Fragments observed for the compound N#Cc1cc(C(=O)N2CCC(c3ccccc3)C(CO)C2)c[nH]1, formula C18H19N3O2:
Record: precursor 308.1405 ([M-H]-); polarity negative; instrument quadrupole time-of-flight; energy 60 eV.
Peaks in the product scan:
**intense [30-100%]** 90.0232 91.0307
**moderate [5-30%]** 118.0178 119.0255 146.0352 160.0523
**faint [0-5%]** 116.0254 117.0457 276.1133
